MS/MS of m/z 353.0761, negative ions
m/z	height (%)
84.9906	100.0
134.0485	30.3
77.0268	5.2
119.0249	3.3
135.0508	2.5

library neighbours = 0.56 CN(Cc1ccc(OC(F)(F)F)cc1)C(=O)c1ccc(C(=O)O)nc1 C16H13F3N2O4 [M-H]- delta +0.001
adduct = [M-H]-
neutral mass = 354.0827
candidate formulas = C16H13F3N2O4 (+1.8 ppm), C13H20ClFN2O4S (+4.9 ppm), C13H23Cl2F3OS (+9.9 ppm); 127 CHNOPSFCl formulas within 10 ppm
formula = C16H13F3N2O4
precursor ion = C16H12F3N2O4-
rdbe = 10
groups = carboxylic acid; amide; benzene ring; pyridine; trifluoromethyl
smiles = CN(Cc1ccccc1OC(F)(F)F)C(=O)c1ccc(C(=O)O)nc1
instrument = Bruker timsTOF Pro 2
collision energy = 40 eV
ccs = 184.7
